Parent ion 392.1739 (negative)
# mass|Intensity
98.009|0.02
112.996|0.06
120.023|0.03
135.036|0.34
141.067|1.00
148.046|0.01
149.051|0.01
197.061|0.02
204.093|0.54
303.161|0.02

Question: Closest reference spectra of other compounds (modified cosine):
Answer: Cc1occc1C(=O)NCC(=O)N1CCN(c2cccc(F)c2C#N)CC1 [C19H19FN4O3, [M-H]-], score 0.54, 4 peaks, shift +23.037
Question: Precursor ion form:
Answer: [M+HCOO]-
Question: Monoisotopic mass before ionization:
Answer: 347.1758
Question: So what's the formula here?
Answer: C17H22FN5O2
Question: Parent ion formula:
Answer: C18H23FN5O4-
Question: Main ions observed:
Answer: 204.093 C11H11FN3-; 141.067 C6H9N2O2-; 135.036 C7H4FN2-
Question: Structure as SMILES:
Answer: CCCC(NC(N)=O)C(=O)N1CCN(c2cccc(F)c2C#N)CC1
Question: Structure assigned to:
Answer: [(2R)-1-[4-(2-cyano-3-fluorophenyl)piperazin-1-yl]-1-oxopentan-2-yl]urea
Question: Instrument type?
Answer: Bruker timsTOF Pro 2
Question: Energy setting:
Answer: 40 eV
Question: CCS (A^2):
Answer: 189.6
